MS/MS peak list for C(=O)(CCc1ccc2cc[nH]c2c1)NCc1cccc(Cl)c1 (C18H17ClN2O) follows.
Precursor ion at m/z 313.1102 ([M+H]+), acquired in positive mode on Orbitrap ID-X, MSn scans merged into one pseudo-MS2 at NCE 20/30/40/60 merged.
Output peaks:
high (over 30%) | 77.0384	125.0150	130.0649	142.0417	172.0757
mid (5 to 30%) | 51.0229	63.0228	89.0384	90.0463	95.0490	98.9995	103.0541	105.0446	313.1101
low (up to 5%) | 72.9838	254.0731
